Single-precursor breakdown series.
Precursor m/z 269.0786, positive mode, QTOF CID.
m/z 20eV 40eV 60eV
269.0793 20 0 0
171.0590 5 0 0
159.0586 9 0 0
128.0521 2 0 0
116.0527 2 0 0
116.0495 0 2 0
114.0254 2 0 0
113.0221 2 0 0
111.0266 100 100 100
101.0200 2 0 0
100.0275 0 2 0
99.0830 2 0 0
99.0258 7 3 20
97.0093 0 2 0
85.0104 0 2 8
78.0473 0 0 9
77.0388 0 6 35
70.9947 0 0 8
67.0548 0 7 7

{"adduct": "[M+H-H2O]+", "fragments": "111.0266 C6H7S+; 99.0258 C5H7S+", "formula": "C12H18N2O2S2", "smiles": "Cc1ccsc1CNC(=O)NCC1(O)CCSC1", "name": "1-[(3-hydroxythiolan-3-yl)methyl]-3-[(3-methylthiophen-2-yl)methyl]urea"}
